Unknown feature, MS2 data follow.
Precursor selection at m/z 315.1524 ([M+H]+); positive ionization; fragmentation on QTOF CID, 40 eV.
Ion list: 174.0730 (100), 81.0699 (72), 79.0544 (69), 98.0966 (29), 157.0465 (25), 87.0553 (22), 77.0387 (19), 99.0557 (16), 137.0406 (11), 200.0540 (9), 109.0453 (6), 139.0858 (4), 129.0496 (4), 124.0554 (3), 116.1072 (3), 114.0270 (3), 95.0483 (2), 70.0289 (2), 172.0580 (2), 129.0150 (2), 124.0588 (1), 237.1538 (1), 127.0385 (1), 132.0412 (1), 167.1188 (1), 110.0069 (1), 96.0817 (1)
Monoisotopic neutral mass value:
314.1442
What's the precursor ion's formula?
C15H21F2N2O3+
Which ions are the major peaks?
174.0730 C8H10F2NO+; 157.0465 C8H7F2O+; 98.0966 C6H12N+; 81.0699 C6H9+; 79.0544 C6H7+
Label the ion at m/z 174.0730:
C8H10F2NO+
Going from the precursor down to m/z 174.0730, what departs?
C7H11NO2
Do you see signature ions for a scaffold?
109.0453 = fluorobenzyl, 77.0387 = phenyl
Molecular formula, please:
C15H20F2N2O3
Double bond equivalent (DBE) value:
6
Functional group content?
alcohol; urea; benzene ring; aryl fluoride
Structure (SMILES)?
O=C(NCCOc1ccc(F)cc1F)NCCC1(O)CCC1
